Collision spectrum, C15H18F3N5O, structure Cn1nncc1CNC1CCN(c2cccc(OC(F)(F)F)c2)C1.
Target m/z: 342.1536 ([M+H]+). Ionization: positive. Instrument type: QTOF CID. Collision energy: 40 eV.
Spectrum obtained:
mass, rel. int. (%)
84.056, 100
228.063, 68
82.066, 17
230.079, 13
188.032, 12
190.048, 6
243.075, 5
142.066, 4
204.063, 4
115.054, 4
202.048, 3
259.105, 3
203.055, 3
143.073, 3
175.037, 2
188.050, 2
Ion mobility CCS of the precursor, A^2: 167.4
